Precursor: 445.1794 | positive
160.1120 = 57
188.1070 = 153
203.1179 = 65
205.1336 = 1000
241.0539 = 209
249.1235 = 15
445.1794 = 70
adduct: [M+H]+
candidate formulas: C23H26ClFN4O2 (-1.6 ppm), C14H28F4N2O9 (-2.2 ppm), C15H23F2N10O2P (+2.3 ppm); 104 CHNOPSFCl formulas within 5 ppm
formula: C23H26ClFN4O2
fragments: 241.0539 C11H11ClFN2O+, 205.1336 C12H17N2O+, 203.1179 C12H15N2O+, 188.1070 C12H14NO+, 160.1120 C11H14N+
smiles: NC(=O)C1(c2ccccc2)CCN(C(=O)NC2CCN(c3ccc(Cl)c(F)c3)C2)CC1
instrument: Orbitrap ID-X
collision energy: NCE 20%
